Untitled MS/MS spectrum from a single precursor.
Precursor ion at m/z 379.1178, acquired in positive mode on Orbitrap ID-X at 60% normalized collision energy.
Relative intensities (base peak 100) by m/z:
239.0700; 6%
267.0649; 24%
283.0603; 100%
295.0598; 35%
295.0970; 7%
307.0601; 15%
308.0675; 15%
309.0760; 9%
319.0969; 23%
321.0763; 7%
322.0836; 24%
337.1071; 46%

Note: [M+H]+ assumed; M = 379.1178 - 1.0073 = 378.1105 Da.
Accurate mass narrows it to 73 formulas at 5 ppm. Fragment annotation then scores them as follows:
C22H18O6 +0.5 ppm, 100%
C14H19F5O6 +0.9 ppm, 100%
C20H20F2O3S +1.1 ppm, 100%
C15H18N6O4S -1.3 ppm, 100%
C12H16F2N6O6 +1.5 ppm, 100%
Equal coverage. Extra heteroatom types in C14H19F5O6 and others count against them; C22H18O6 stands (+0.5 ppm, RDBE 14).
Annotated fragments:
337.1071 C20H17O5+, loss of ketene (C2H2O)
322.0836 C19H14O5+, loss of C3H5O
295.0598 C17H11O5+, loss of C5H8O
283.0603 C16H11O5+, loss of C6H8O
267.0649 C16H11O4+, loss of C6H8O2
Fragment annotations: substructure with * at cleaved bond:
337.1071 *Oc1ccc(-c2coc3cc4c(c(O)c3c2=O)C=CC(C)(C)O4)cc1
295.0598 *c1cc2occ(-c3ccc(OC(C)=O)cc3)c(=O)c2c(O)c1*
Matched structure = Alpinumisoflavone acetate, C22H18O6, CC(=O)Oc1ccc(-c2coc3cc4c(c(O)c3c2=O)C=CC(C)(C)O4)cc1
